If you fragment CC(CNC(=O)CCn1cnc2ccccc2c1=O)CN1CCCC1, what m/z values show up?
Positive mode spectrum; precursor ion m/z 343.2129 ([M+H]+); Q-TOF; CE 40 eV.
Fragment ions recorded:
strong (>30%): 126.092 [C7H12NO+]
medium (5-30%): 197.165 [C11H21N2O+] 84.045 [C4H6NO+] 147.056 [C8H7N2O+]
weak (<5%): 84.082 [C5H10N+] 126.129 [C8H16N+] 72.082 [C4H10N+] 201.067 [C11H9N2O2+]
